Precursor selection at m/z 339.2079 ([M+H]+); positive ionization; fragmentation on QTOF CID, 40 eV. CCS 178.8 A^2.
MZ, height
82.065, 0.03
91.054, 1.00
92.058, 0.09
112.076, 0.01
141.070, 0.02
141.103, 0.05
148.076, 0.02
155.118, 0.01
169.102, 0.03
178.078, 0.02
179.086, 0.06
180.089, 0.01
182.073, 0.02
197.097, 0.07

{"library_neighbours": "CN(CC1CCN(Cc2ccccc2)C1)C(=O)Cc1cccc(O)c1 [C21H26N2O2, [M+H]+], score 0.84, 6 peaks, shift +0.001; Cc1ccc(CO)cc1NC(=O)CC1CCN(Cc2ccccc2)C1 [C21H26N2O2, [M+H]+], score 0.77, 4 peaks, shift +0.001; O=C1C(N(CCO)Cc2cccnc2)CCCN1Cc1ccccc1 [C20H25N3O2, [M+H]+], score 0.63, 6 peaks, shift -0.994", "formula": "C21H26N2O2", "fragments": "197.097 C14H13O+, 179.086 C14H11+, 91.054 C7H7+", "diagnostic_ions": "91.054 = benzyl/tropylium", "smiles": "CNC(=O)C1CCN(Cc2ccccc2OCc2ccccc2)CC1"}
